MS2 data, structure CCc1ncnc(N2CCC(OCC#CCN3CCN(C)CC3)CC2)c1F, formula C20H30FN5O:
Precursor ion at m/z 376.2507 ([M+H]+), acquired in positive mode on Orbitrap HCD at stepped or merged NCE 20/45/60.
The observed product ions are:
| m/z | rel. int. |
|---|---|
| 58.065 | 12 |
| 70.065 | 26 |
| 97.076 | 3 |
| 98.084 | 4 |
| 108.081 | 3 |
| 113.107 | 20 |
| 154.078 | 38 |
| 180.093 | 9 |
| 208.125 | 21 |
| 224.120 | 5 |
| 278.167 | 6 |
| 376.250 | 100 |
